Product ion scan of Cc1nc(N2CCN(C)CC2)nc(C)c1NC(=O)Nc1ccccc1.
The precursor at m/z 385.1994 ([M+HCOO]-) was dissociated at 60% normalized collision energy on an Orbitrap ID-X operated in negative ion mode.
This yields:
44.9977	7
92.0499	100
136.0748	2
162.0902	8
220.1558	62
246.1351	13
